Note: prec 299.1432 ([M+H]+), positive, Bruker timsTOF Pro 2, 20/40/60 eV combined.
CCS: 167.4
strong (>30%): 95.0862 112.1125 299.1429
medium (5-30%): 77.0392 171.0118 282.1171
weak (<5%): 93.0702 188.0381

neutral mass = 298.1351
precursor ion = C14H23N2O3S+
fragments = 171.0118 C7H7O3S+; 112.1125 C7H14N+; 95.0862 C7H11+
diagnostic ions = 77.0392 = phenyl
formula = C14H22N2O3S
rdbe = 5
groups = methoxy; primary amine; sulfonamide; benzene ring
smiles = COc1ccccc1S(=O)(=O)NC1CCCCC1CN
